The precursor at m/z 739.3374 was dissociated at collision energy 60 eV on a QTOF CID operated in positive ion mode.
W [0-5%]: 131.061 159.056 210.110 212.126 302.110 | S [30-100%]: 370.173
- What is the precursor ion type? [2M+H]+
- Monoisotopic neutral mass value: 369.1653
- Formula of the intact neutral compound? C21H21F2N3O
- Formula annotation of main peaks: 370.173 C21H22F2N3O+, 302.110 C16H14F2N3O+
- Annotated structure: O=C(Cc1c[nH]c2ncccc12)N(Cc1c(F)cccc1F)C1CCCC1
